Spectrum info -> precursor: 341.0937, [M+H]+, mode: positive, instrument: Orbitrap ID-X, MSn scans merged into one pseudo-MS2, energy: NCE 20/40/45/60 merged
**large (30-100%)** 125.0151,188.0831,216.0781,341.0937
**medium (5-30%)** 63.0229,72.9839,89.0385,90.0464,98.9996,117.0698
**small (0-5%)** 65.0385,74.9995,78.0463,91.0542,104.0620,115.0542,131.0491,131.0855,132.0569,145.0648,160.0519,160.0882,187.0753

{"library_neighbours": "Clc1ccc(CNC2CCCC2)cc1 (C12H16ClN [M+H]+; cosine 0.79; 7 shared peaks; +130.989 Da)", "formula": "C20H17ClO3", "diagnostic_ions": "125.0151 = chlorobenzyl; 91.0542 = benzyl/tropylium", "smiles": "O=c1oc2cc(OCc3ccccc3Cl)ccc2c2c1CCCC2"}
